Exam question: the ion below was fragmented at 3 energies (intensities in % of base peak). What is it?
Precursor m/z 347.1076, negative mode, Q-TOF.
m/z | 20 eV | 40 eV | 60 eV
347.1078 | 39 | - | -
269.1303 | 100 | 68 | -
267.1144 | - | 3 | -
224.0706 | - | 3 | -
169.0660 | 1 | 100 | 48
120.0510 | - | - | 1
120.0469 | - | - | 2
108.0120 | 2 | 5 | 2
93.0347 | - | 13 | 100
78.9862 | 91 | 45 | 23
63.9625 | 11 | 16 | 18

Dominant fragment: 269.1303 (C16H17N2O2-) at low energy, 93.0347 (C6H5O-) at high energy.
Ionization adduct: [M-H]-. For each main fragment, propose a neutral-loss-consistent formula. 269.1303 C16H17N2O2-; 169.0660 C12H9O-; 93.0347 C6H5O-; 78.9862 CH3O2S-; 63.9625 O2S-. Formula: C17H20N2O4S. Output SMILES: CN(CC(=O)NCc1ccc(Oc2ccccc2)cc1)S(C)(=O)=O.
